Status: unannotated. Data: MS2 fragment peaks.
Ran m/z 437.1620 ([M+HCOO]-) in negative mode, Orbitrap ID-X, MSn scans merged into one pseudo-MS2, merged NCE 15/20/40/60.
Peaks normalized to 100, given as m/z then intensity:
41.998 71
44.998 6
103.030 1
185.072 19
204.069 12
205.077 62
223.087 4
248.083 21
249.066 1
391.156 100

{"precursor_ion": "C26H21N4O3-", "formula": "C25H20N4O", "groups": "amide; benzene ring; pyridine; indole", "smiles": "c1cccc2[nH]cc(CCNC(=O)c3cc(-c4cccnc4)nc4ccccc34)c12"}
